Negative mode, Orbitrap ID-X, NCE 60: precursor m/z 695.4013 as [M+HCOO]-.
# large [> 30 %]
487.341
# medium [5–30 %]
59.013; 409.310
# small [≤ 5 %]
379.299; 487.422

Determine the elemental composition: C36H58O10
Tentative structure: CC1(C)CCC2(C(=O)OC3OC(CO)C(O)C(O)C3O)CCC3(C)C(=CCC4C5(C)CC(O)C(O)C(C)(CO)C5CCC43C)C2C1
Identified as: Arjunglucoside II
List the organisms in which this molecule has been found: Combretum quadrangulare, Terminalia engleri, Terminalia chebula, Quercus serrata and 3 more
